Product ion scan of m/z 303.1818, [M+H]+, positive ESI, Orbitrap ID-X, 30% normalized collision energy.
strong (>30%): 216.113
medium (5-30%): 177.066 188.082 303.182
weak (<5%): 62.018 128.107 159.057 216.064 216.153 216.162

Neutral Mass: 302.1743
Candidate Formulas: C16H22N4O2 (+0.8 ppm), C9H22N10S (-1.5 ppm), C14H27N2O3P (-4.7 ppm); 9 CHNOPSFCl formulas within 5 ppm
Formula: C16H22N4O2
Neutral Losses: C4H9NO (morpholine) to 216.113
Smiles: Cc1ccn2cc(C(=O)NCCCN3CCOCC3)nc2c1
